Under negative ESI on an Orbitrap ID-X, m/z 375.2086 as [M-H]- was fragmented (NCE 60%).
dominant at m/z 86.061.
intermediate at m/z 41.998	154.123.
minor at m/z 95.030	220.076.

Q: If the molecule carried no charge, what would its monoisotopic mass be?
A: 376.2162
Q: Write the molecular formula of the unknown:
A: C21H29FN2O3
Q: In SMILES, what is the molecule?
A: CC(C)C(=O)N1CCC(C(=O)NC2(c3ccc(F)cc3)CCOCC2)CC1
